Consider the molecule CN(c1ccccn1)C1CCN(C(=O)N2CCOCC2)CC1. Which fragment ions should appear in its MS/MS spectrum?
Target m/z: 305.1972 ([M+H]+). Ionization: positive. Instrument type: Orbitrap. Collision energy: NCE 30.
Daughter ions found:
m/z	67.0542	109.0760	110.0601	114.0550	121.0761	143.0816	197.1286	218.1291	305.1976
relative abundance	6	12	100	57	10	15	66	67	41
